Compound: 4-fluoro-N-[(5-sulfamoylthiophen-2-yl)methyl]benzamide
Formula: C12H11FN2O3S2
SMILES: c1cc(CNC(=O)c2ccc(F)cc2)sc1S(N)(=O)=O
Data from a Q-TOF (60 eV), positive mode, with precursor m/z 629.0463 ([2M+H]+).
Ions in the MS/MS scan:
- over 30%: 123.024 [C7H4FO+]
- 5 to 30%: 75.022 [C6H3+] 112.023 113.006
Collision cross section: 216.2
